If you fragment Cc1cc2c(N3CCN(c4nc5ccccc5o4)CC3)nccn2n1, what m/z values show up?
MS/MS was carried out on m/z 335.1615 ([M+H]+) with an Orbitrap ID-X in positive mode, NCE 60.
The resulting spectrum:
132.0556	6.5,
134.0600	6.2,
134.0713	10.3,
148.0869	6.2,
150.0661	11.7,
161.0709	21.2,
175.0979	100.0,
201.1135	70.9
